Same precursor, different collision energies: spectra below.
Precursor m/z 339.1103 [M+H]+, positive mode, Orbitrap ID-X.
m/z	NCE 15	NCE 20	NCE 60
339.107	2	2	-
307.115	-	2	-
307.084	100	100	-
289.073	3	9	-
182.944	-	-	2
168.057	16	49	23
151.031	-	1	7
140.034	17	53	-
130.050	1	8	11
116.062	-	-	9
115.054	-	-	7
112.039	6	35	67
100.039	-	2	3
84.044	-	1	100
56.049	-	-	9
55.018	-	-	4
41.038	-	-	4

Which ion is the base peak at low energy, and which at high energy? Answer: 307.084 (C15H16ClN2O3+) and 84.044 (C4H6NO+), respectively.
1. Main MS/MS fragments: 307.084 C15H16ClN2O3+; 168.057 C9H11ClN+; 140.034 C6H6NO3+; 112.039 C5H6NO2+; 84.044 C4H6NO+
2. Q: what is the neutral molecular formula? C16H19ClN2O4
3. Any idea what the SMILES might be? COC(C)(CNC(=O)CN1C(=O)CCC1=O)c1cccc(Cl)c1
